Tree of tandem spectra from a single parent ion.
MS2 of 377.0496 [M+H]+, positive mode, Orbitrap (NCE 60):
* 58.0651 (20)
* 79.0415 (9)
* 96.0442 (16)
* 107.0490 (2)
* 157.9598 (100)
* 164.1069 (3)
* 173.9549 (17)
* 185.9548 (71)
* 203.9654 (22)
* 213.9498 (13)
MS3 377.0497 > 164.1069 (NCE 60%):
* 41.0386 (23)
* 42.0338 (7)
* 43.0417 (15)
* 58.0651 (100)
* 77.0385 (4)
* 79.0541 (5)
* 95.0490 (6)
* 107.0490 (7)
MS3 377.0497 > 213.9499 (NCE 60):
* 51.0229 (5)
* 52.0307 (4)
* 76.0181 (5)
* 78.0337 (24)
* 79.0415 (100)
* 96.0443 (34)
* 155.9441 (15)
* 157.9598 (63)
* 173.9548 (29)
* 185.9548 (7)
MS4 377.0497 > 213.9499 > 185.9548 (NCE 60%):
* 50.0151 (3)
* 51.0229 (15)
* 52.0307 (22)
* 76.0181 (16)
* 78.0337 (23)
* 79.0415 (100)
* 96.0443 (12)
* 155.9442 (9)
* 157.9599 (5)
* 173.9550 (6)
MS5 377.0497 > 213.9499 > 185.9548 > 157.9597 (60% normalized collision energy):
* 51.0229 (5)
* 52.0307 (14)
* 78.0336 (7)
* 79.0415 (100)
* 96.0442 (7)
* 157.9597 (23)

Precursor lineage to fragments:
C17H18BrN2O3+ -(C7H4BrNO2)-> C10H14NO+
C17H18BrN2O3+ -(C10H13NO)-> C7H5BrNO2+ -(CO)-> C6H5BrNO+ -(CO)-> C5H5BrN+
1. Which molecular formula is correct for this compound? C17H17BrN2O3
2. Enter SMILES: CC1CN(C(=O)Cn2cc(Br)ccc2=O)Cc2ccccc2O1
